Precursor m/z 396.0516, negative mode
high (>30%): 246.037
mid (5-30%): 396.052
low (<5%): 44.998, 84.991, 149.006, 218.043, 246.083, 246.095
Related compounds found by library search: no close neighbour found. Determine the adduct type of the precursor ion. [M-H]-. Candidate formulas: C18H14F3NO4S (-1.7 ppm), C16H9ClFN9O (-3.5 ppm), C12H19ClF3NO6S (+3.8 ppm); 98 CHNOPSFCl formulas within 5 ppm. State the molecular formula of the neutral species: C18H14F3NO4S. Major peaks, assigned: 246.037 C13H6F2NO2-. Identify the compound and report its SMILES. O=C(NCC(O)c1ccc(-c2cccs2)o1)c1ccc(OC(F)(F)F)cc1. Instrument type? Orbitrap ID-X. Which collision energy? NCE 20%.
